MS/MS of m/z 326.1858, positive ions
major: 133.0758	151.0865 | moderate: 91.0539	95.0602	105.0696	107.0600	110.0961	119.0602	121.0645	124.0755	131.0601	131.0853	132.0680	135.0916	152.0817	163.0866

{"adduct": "[M+H]+", "neutral_mass": "325.1790", "formula": "C19H23N3O2", "diagnostic_ions": "91.0539 = benzyl/tropylium", "rdbe": "10", "smiles": "O=C(Cn1cnc2c(c1=O)CCCC2)NCCCc1ccccc1", "instrument": "Orbitrap ID-X", "collision_energy": "60% (normalized)"}
